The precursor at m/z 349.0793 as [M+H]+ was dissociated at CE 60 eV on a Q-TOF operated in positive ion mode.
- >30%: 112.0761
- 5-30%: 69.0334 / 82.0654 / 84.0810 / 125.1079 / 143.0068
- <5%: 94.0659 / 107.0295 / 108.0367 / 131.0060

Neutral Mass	348.0711
Precursor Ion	C14H19ClFN2O3S+
Fragments	125.1079 C7H13N2+; 112.0761 C6H10NO+; 84.0810 C5H10N+; 82.0654 C5H8N+; 69.0334 C4H5O+
Formula	C14H18ClFN2O3S
Rdbe	6
Groups	lactam, sulfonamide, benzene ring, aryl fluoride, aryl chloride
Smiles	Cc1cc(S(=O)(=O)N(C)CCN2CCCC2=O)c(Cl)cc1F
